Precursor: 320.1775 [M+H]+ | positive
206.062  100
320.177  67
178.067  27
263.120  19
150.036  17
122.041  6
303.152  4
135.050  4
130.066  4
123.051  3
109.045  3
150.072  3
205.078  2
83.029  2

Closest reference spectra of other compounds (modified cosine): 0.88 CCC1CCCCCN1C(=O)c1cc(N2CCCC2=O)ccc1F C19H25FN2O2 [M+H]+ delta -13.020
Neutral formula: C17H22FN3O2
What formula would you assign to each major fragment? 263.120 C14H16FN2O2+, 206.062 C11H9FNO2+, 178.067 C10H9FNO+, 150.036 C8H5FNO+, 122.041 C7H5FN+
Number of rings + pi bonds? 8
Which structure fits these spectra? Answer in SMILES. CC1CN(C(=O)c2cc(N3CCCC3=O)ccc2F)CC(C)N1
MS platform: Bruker timsTOF Pro 2
Collision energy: 20/40/60 eV combined
CCS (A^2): 177.0
